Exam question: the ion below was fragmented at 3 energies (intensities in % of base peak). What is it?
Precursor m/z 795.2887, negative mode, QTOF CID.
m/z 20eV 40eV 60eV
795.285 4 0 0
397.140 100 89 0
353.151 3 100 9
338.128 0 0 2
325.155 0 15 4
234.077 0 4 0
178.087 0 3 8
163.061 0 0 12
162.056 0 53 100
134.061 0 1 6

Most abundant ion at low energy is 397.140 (C21H21N2O6-); at high energy it is 162.056 (C9H8NO2-).
Adduct: [2M-H]-
Formula: C21H22N2O6
Smiles: COc1ccc(CNC(=O)CCN2C(=O)C(C)Oc3ccccc32)cc1C(=O)O
